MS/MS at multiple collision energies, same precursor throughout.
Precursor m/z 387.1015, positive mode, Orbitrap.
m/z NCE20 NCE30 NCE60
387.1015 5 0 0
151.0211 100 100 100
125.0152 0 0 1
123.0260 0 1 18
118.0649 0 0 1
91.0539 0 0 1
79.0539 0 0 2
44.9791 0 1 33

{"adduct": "[M+H]+", "fragments": "151.0211 C8H7OS+; 123.0260 C7H7S+; 44.9791 CHS+", "formula": "C19H18N2O5S", "smiles": "C(NC(=O)c1ccccc1SC)C1CN(c2ccc3c(c2)OCO3)C(=O)O1"}
